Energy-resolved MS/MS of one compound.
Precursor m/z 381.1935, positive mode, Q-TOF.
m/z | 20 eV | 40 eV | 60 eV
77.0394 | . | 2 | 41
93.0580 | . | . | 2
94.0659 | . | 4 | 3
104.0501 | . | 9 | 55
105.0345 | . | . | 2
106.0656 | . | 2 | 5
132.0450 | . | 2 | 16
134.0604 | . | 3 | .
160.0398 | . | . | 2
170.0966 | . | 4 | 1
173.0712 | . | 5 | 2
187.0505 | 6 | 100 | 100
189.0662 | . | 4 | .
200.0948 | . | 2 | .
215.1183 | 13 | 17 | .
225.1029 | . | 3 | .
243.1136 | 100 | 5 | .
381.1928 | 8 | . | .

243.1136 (C14H15N2O2+) rules the low-energy spectrum, and 187.0505 (C10H7N2O2+) rules the high-energy one.
ADDUCT: [M+H]+
FORMULA: C21H24N4O3
SMILES: COc1ncccc1N(C)C(=O)c1nn(-c2ccccc2)cc1OCC(C)C
